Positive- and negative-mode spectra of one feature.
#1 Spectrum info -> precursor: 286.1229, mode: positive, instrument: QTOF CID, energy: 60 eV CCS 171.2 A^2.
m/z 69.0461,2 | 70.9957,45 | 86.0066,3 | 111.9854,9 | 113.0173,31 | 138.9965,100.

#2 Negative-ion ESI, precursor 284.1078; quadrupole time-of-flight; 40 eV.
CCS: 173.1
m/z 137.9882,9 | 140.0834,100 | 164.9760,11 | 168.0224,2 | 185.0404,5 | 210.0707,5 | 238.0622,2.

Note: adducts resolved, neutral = 285.1156 from 286.1229 as [M+H]+; 285.1151 from 284.1078 as [M-H]-.
Q: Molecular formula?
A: C12H19N3O3S
Q: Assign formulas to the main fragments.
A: from the [M+H]+ precursor, 138.9965 C5H3N2OS+, 113.0173 C4H5N2S+, 111.9854 C4H2NOS+, 86.0066 C3H4NS+
Q: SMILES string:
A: CCOC(=O)Cc1csc(NC(=O)N(C)C(C)C)n1
